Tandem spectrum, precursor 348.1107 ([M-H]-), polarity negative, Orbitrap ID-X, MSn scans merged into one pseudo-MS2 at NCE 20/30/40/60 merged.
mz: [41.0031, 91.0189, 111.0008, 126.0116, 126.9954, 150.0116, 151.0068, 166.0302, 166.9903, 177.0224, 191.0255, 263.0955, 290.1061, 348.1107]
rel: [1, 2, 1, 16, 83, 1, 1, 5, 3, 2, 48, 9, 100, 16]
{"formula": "C17H20ClN3O3", "groups": "amide, benzene ring, pyrazole, aryl chloride", "smiles": "O=C(COc1ccc(Cl)cc1)Nc1cnn(CC2CCOCC2)c1"}
